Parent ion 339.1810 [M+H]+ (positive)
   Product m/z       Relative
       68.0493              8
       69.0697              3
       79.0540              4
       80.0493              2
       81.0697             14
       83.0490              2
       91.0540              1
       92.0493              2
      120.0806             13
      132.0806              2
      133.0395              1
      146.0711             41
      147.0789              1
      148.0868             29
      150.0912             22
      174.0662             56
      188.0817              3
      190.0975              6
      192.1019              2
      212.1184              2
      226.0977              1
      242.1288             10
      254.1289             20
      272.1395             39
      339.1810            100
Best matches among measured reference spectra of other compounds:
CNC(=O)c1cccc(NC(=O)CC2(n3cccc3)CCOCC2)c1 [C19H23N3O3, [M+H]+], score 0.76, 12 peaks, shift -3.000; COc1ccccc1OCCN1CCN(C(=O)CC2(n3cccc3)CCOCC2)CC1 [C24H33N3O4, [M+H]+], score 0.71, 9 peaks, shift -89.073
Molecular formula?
C19H22N4O2
Main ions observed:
272.1395 C15H18N3O2+; 254.1289 C15H16N3O+; 174.0662 C9H8N3O+; 150.0912 C9H12NO+; 148.0868 C8H10N3+; 146.0711 C8H8N3+; 120.0806 C8H10N+; 81.0697 C6H9+
SMILES:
Cc1nc2ccc(NC(=O)CC3(n4cccc4)CCOCC3)cc2[nH]1
Title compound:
N-(2-methyl-1H-benzimidazol-6-yl)-2-[4-(1H-pyrrol-1-yl)tetrahydro-2H-pyran-4-yl]acetamide
MS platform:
Orbitrap ID-X
Collision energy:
NCE 20/30/45/60 merged
